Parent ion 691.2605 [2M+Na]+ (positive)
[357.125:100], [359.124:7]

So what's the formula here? C17H22N2O3S
Compute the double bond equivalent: 8
Instrument: Bruker timsTOF Pro 2
Energy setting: 20 eV
Collision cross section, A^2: 260.9
